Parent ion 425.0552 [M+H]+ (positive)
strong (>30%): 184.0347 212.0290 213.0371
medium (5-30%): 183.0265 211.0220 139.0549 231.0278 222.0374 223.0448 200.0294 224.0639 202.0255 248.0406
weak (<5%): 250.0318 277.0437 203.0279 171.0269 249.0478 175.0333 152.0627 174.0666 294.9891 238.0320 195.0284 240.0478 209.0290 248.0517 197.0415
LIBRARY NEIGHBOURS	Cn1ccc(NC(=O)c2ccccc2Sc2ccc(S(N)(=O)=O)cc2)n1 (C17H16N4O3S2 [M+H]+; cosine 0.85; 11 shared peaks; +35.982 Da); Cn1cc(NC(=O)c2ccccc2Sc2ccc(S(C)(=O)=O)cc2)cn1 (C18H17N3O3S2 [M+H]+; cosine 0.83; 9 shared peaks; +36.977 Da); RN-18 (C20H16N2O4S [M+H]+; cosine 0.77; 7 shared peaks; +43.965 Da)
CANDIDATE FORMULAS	C17H20ClF2O4PS (+0.6 ppm), C17H14F2N4O3S2 (+0.9 ppm), C10H17F5O10S (+3.9 ppm), C11H14ClF5N6O2S (-6.7 ppm), C19H19Cl2N2O3P (-7.3 ppm); 326 CHNOPSFCl formulas within 10 ppm
FORMULA	C17H14F2N4O3S2
FRAGMENTS	213.0371 C13H9OS+; 203.0279 C10H7N2OS+; 183.0265 C12H7S+
GROUPS	amide; sulfonamide; benzene ring; pyrazole
SMILES	NS(=O)(=O)c1ccc(Sc2ccccc2C(=O)Nc2cnn(C(F)F)c2)cc1
NAME	N-[1-(difluoromethyl)-1H-pyrazol-4-yl]-2-[(4-sulfamoylphenyl)sulfanyl]benzamide
INSTRUMENT	Bruker timsTOF Pro 2
COLLISION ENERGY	60 eV
CCS	190.9
